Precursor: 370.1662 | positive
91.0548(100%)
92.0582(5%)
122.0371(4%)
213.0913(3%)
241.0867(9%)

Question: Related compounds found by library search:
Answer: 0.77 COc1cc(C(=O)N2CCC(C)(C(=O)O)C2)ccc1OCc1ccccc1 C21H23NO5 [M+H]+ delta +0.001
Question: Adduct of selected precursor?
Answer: [M+H]+
Question: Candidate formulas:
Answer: C14H21ClFN9 (-0.9 ppm), C12H25F2N7S2 (+2.3 ppm), C21H23NO5 (+3.5 ppm); 64 CHNOPSFCl formulas within 10 ppm
Question: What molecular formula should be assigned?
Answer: C21H23NO5
Question: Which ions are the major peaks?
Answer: 241.0867 C15H13O3+; 122.0371 C7H6O2+; 91.0548 C7H7+
Question: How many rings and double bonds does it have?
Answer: 11
Question: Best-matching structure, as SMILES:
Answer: COc1cc(C(=O)N2CCCC(C(=O)O)C2)ccc1OCc1ccccc1
Question: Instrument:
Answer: Bruker timsTOF Pro 2
Question: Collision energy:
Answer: 40 eV
Question: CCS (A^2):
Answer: 192.9
